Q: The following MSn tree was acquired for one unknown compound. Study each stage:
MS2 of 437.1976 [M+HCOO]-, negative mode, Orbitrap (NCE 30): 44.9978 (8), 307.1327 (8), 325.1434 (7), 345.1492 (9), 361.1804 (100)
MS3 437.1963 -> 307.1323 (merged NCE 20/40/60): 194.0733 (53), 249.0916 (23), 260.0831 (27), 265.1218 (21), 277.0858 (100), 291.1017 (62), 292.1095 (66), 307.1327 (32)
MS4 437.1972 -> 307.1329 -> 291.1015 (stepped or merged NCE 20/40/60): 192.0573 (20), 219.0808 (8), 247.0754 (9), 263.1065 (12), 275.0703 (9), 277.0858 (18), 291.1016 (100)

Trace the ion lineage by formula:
C23H30FO7- -(C3H11FO4)-> C20H19O3- -(CH4)-> C19H15O3-
What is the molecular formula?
C22H29FO5
So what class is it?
Lipids and lipid-like molecules > Steroids and steroid derivatives > Hydroxysteroids
Which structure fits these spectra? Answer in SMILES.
CC1CC2C3CCC4=CC(=O)C=CC4(C)C3(F)C(O)CC2(C)C1(O)C(=O)CO
